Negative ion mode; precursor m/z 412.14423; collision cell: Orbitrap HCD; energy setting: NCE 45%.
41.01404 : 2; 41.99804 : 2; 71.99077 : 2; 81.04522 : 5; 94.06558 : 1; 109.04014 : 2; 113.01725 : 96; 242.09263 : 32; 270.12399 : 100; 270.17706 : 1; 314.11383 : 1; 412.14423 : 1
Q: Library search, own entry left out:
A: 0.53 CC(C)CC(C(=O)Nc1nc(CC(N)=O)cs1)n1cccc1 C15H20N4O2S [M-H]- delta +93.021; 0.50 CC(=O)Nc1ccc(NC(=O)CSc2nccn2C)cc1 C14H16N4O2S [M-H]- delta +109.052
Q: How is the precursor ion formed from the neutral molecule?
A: [M-H]-
Q: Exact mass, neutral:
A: 413.1522
Q: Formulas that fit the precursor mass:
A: C21H16FN9 (+0.6 ppm), C20H23N5O3S (-1.6 ppm), C18H17F2N9O (-2.2 ppm), C11H23F4N5O7 (-4.5 ppm); 70 CHNOPSFCl formulas within 5 ppm
Q: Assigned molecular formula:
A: C20H23N5O3S
Q: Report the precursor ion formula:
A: C20H22N5O3S-
Q: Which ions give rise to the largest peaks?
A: 270.12399 C15H16N3O2-; 242.09263 C13H12N3O2-; 113.01725 C4H5N2S-
Q: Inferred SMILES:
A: Cc1csc(NC(=O)CN2CCC3(CC2)NC(=O)N(Cc2ccccc2)C3=O)n1
